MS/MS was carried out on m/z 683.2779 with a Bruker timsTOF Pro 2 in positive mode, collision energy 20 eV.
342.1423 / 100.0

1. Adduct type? [2M+H]+
2. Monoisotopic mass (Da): 341.1351
3. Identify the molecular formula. C16H18F3N3O2
4. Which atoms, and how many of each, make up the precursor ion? C32H37F6N6O4+
